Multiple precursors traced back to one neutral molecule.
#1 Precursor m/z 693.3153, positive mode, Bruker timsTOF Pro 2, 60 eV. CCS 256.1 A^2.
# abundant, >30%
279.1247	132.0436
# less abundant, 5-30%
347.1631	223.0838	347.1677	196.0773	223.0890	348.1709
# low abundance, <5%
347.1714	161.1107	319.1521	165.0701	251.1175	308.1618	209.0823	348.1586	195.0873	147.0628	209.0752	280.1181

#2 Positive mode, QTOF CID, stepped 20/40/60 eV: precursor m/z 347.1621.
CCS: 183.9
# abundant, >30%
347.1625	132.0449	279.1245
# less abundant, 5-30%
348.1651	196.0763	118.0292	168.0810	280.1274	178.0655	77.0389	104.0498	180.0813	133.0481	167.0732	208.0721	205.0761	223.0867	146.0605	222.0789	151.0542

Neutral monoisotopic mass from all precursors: 346.1540 from 693.3153 as [2M+H]+; 346.1548 from 347.1621 as [M+H]+.
Which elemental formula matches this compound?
C19H18N6O
Main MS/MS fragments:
from the [2M+H]+ precursor, 347.1631 C19H19N6O+; 279.1247 C16H15N4O+; 132.0436 C8H6NO+
Annotation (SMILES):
CCn1nnc2cc(C(=O)Nc3cccc(Cn4ccnc4)c3)ccc21
